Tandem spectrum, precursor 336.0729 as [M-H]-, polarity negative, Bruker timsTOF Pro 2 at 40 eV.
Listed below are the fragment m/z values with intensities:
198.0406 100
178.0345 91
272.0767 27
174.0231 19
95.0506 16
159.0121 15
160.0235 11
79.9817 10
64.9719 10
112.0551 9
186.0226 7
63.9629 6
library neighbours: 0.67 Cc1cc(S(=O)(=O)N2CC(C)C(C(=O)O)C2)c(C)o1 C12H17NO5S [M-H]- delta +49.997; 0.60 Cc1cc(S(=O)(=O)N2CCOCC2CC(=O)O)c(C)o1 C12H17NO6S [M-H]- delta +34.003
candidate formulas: C13H17F2NO5S (+1.9 ppm), C14H19ClF2NO2P (-2.4 ppm), C17H17F2NS2 (+9.3 ppm); 81 CHNOPSFCl formulas within 10 ppm
formula: C13H17F2NO5S
fragments: 272.0767 C12H15FNO3S-; 198.0406 C6H10F2NO2S-; 178.0345 C6H9FNO2S-; 174.0231 C6H8NO3S-; 95.0506 C6H7O-
smiles: Cc1oc(C)c(S(=O)(=O)NCC2CCCC2(F)F)c1C(=O)O
